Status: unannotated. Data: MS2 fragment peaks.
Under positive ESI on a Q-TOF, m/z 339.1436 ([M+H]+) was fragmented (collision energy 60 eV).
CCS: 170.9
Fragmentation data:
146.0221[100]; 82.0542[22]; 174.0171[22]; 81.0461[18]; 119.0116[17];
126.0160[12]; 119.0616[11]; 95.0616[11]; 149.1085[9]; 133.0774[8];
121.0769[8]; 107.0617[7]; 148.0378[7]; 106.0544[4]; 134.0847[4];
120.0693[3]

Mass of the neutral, [M+H]+ basis: 339.1436 - 1.0073 = 338.1363 Da
formula_candidates=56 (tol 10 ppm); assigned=C16H17F3N4O; error=+2.6 ppm; rdbe=9
Product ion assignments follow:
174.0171 C7H3F3NO+, loss of C9H15N3
148.0378 C6H5F3N+, loss of C10H13N3O
146.0221 C6H3F3N+, loss of C10H15N3O
82.0542 C4H6N2+, loss of C12H12F3N2O
Pieces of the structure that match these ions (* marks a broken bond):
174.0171 *C(=O)c1ccncc1C(F)(F)F
148.0378 *c1ccncc1C(F)(F)F
146.0221 *c1ccncc1C(F)(F)F
82.0542 *Cc1ncc[nH]1
The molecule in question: 4-{4-[(1H-imidazol-2-yl)methyl]piperidine-1-carbonyl}-3-(trifluoromethyl)pyridine (C16H17F3N4O), SMILES O=C(c1ccncc1C(F)(F)F)N1CCC(Cc2ncc[nH]2)CC1.
